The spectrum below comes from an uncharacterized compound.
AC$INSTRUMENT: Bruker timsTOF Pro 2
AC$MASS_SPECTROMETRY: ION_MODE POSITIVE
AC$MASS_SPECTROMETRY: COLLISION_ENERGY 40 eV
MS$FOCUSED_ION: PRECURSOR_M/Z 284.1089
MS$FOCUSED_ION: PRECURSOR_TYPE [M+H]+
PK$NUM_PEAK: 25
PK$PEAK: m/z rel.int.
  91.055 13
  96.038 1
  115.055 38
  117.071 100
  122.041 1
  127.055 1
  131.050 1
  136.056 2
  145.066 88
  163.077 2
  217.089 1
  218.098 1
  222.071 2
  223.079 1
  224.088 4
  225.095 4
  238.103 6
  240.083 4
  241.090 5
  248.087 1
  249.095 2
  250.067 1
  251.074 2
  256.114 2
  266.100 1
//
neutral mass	283.1009
precursor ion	C17H15FNO2+
fragments	241.090 C15H12FNO+, 240.083 C15H11FNO+, 238.103 C16H13FN+
formula	C17H14FNO2
rdbe	11
groups	imide, benzene ring, aryl fluoride
smiles	c1cccc(F)c1N1C(=O)c2ccccc2C(C)(C)C1=O
